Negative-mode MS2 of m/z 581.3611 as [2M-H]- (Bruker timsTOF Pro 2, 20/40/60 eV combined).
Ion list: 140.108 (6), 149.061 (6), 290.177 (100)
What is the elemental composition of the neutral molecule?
C17H25NO3
Determine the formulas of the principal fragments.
290.177 C17H24NO3-, 149.061 C9H9O2-, 140.108 C8H14NO-
Anyone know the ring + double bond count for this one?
6
Anyone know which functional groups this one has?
amide; phenol; alcohol; benzene ring
Elucidated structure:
O=C(NC(CO)Cc1ccc(O)cc1)C1CCCCCC1
